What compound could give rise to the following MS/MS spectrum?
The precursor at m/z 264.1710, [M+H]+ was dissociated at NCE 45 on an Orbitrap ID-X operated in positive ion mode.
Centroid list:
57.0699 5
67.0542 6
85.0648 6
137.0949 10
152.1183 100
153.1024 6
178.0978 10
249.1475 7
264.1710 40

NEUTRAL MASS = 263.1634
PRECURSOR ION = C14H22N3O2+
NEUTRAL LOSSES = CH3 (a methyl radical) to 249.1475
FORMULA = C14H21N3O2
GROUPS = amide, pyrimidine
SMILES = CC(C)(C)c1ncc(NC(=O)C2CCOCC2)cn1
